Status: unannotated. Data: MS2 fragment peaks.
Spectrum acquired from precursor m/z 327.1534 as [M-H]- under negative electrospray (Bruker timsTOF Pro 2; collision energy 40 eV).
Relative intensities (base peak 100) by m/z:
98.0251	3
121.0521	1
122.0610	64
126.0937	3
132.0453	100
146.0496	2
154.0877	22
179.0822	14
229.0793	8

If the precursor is [M-H]-, then M = 327.1534 + 1.0073 = 328.1607 Da.
Formula: C16H22F2N2O3, +2.5 ppm, RDBE 6 (one of 44 candidates at 10 ppm).
Identify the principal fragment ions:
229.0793 C10H11F2N2O2-, loss of C6H10O
179.0822 C9H11N2O2-, loss of C7H10F2O
154.0877 C8H12NO2-, loss of C8H9F2NO
132.0453 C8H6NO-, loss of C8H15F2NO2
122.0610 C7H8NO-, loss of C9H13F2NO2
Pieces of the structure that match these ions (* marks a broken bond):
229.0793 *NCC(=O)Nc1c(C)cccc1OC(F)F
179.0822 *NCC(=O)Nc1c(C)cccc1O*
154.0877 *C(=O)CNC(=O)CC(C)(C)C
132.0453 *C(=O)Nc1c(*)cccc1C
This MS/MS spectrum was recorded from Cc1cccc(OC(F)F)c1NC(=O)CNC(=O)CC(C)(C)C, which has the formula C16H22F2N2O3.
